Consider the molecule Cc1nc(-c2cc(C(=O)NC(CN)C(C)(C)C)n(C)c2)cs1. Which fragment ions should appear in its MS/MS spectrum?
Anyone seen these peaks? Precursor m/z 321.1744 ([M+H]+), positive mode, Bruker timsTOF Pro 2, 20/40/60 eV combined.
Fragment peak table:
- INTENSE, >30%: 205.044 / 304.148 / 179.065
- MODERATE, 5-30%: 136.022 / 321.175 / 177.049 / 162.025 / 109.011
- FAINT, <5%: 204.060 / 190.020 / 303.165 / 104.050 / 138.038 / 94.995 / 143.119
Collision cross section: 186.8
